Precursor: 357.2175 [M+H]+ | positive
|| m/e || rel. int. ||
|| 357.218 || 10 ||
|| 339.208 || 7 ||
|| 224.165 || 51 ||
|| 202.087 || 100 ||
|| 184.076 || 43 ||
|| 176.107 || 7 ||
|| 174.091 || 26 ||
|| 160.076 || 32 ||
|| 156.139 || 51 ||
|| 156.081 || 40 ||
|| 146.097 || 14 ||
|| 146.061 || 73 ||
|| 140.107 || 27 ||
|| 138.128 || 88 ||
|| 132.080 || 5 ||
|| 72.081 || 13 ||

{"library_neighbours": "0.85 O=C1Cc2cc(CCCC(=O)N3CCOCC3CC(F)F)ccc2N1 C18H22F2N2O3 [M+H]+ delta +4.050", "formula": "C21H28N2O3", "precursor_ion": "C21H29N2O3+", "smiles": "CC1(C)CN(C(=O)CCCc2ccc3c(c2)CC(=O)N3)C2CCCC2O1", "name": "5-{4-[(4aR,7aR)-2,2-dimethyl-octahydrocyclopenta[b][1,4]oxazin-4-yl]-4-oxobutyl}-2,3-dihydro-1H-indol-2-one", "instrument": "Bruker timsTOF Pro 2", "collision_energy": "40 eV", "ccs": "188.6"}
